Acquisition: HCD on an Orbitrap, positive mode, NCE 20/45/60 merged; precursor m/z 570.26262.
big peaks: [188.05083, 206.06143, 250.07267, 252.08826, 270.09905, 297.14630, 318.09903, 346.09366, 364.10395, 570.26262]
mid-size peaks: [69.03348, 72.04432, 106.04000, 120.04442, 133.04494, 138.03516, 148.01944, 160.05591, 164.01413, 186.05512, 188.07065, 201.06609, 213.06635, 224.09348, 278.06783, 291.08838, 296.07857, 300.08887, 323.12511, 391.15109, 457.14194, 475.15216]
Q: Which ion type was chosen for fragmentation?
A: [M+H]+
Q: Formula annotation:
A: C31H32FN7O3
Q: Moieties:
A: amide, aniline nitrogen, benzene ring, pyrimidine, aryl fluoride
Q: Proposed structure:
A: CN(C)C(=O)c1cc2cnc(Nc3ccc(NC(=O)C4(C(=O)Nc5ccc(F)cc5)CC4)cc3)nc2n1C1CCCC1
Q: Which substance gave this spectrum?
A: CDK9-IN-8
